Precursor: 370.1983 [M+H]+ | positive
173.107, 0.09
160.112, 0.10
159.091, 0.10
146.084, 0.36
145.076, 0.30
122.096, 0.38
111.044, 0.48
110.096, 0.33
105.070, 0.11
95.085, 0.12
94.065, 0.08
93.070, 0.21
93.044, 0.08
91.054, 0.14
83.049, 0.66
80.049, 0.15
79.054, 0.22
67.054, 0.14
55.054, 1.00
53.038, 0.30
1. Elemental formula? C18H23N7O2
2. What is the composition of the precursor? C18H24N7O2+
3. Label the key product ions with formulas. 146.084 C9H10N2+, 145.076 C9H9N2+, 122.096 C8H12N+, 111.044 C6H7O2+, 110.096 C7H12N+, 83.049 C5H7O+, 55.054 C4H7+, 53.038 C4H5+
4. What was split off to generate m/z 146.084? C9H14N5O2
5. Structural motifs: amide, pyrrolidine
6. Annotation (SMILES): O=C(NCC12CCCC1CN(c1ccc3nnnn3n1)C2)C1=CCOCC1
7. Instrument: Orbitrap ID-X
8. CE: 60% (normalized)
